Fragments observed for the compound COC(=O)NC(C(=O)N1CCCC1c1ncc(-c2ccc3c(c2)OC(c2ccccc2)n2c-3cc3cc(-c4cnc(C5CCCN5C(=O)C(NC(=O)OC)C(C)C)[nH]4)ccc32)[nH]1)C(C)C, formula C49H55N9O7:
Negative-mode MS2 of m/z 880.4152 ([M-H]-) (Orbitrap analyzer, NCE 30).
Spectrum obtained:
141.0661|100
674.2859|5
706.3134|6 "C42H40N7O4-"
816.3630|3
